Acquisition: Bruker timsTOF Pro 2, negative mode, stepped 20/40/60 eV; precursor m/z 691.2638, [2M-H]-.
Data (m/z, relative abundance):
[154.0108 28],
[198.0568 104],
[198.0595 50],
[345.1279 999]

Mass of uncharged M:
346.1351
From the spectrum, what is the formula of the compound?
C18H22N2O3S
2D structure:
CCNS(=O)(=O)c1ccc(CC(=O)NCc2cccc(C)c2)cc1
Any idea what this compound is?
2-[4-(ethylsulfamoyl)phenyl]-N-[(3-methylphenyl)methyl]acetamide
